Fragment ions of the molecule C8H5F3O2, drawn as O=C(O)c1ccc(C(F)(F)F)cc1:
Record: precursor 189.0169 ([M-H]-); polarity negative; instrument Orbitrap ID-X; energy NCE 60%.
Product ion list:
189.0160 = 0.05 C8H4F3O2-; 145.0264 = 1.00 C7H4F3-; 125.0202 = 0.08 C7H3F2-; 105.0141 = 0.14 C7H2F-; 85.0078 = 0.05 C7H-; 75.0235 = 0.02 C6H3-
